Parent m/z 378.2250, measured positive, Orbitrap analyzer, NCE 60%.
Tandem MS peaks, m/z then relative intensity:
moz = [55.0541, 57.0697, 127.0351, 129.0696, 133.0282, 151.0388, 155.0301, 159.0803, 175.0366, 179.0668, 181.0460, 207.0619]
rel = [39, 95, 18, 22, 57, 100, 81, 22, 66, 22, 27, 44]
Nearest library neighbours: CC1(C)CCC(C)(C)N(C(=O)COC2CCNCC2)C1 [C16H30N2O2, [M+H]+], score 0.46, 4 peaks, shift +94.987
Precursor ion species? [M+H]+
Monoisotopic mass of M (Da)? 377.2178
Which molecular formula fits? C19H30F3NO3
Name: Amiselimod
Top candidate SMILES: CCCCCCCOc1ccc(CCC(N)(CO)CO)cc1C(F)(F)F
